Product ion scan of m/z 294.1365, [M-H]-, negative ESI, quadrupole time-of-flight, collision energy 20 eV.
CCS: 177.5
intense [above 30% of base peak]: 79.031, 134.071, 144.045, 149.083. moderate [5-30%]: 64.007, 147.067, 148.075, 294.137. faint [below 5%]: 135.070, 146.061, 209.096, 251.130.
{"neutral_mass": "295.1433", "precursor_ion": "C16H16N5O-", "formula": "C16H17N5O", "rdbe": "11", "smiles": "CCc1nn(C)c2[nH]nc(NC(=O)C3Cc4ccccc43)c12"}
